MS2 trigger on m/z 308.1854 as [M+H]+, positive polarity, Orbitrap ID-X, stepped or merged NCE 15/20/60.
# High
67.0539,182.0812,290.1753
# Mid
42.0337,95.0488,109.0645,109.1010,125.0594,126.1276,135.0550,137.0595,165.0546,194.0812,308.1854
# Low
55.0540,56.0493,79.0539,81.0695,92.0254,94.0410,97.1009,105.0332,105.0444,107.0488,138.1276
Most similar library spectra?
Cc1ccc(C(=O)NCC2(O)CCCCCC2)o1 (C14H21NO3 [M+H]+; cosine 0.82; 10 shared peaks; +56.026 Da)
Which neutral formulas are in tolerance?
C17H25NO4 (-0.8 ppm), C12H26ClN5O2 (+2.0 ppm), C11H26N5O3P (+2.6 ppm); 9 CHNOPSFCl formulas within 5 ppm
Candidate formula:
C17H25NO4
Elemental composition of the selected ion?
C17H26NO4+
Identify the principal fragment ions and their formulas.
290.1753 C17H24NO3+; 182.0812 C9H12NO3+; 67.0539 C5H7+
Which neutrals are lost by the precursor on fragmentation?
H2O (water) to 290.1753
What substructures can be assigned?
amide; alcohol; methoxy; benzene ring
What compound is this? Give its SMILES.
COc1cccc(OCC(=O)NCC(O)C2CCCCC2)c1
